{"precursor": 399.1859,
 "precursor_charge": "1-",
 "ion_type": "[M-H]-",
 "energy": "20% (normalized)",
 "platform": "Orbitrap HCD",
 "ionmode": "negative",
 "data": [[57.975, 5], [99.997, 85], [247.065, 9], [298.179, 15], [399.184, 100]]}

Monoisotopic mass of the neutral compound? 400.1933. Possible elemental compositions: C21H28N4O2S (-0.3 ppm), C21H34ClO3P (-0.6 ppm), C16H32O11 (-3.2 ppm), C14H31ClFN6O2P (+3.3 ppm), C14H25FN10OS (+3.6 ppm); 46 CHNOPSFCl formulas within 5 ppm. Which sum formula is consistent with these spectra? C21H28N4O2S. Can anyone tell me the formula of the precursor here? C21H27N4O2S-. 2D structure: CC(C)C1CCC(C(=O)NC(Cc2ccccc2)C(=O)Nc2nncs2)CC1.
